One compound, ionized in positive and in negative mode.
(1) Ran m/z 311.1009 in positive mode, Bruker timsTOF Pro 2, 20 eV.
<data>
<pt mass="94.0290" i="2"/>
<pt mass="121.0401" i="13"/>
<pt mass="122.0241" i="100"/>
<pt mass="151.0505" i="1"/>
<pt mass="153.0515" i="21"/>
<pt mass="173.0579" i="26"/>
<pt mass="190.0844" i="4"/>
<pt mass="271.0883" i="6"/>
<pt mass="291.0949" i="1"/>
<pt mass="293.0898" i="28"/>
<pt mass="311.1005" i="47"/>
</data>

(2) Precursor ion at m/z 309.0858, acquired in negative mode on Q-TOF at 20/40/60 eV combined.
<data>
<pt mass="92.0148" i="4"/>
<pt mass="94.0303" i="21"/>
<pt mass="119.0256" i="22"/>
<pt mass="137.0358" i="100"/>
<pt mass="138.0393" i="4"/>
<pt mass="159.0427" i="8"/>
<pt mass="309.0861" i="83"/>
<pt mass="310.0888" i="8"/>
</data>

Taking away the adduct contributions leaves 310.0936 from 311.1009 as [M+H]+, 310.0931 from 309.0858 as [M-H]-.
{"formula": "C15H13F3N2O2", "fragments": "from the [M+H]+ precursor, 293.0898 C15H12F3N2O+, 173.0579 C9H8F3+, 153.0515 C9H7F2+, 122.0241 C6H4NO2+, 121.0401 C6H5N2O+", "smiles": "O=C(NCCc1ccc(C(F)(F)F)cc1)c1cccnc1O"}
